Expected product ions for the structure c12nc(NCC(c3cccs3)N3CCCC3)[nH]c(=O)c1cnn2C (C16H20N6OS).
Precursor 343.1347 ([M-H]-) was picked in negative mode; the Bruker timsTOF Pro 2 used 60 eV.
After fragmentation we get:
121.051 | 29 C5H5N4- / 121.056 | 6 / 122.007 | 3 C6H4NS- / 122.034 | 3 / 146.047 | 3 C6H4N5- / 149.035 | 20 C5H3N5O- / 164.058 | 100 C6H6N5O- / 164.063 | 16
Ion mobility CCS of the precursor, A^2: 186.0
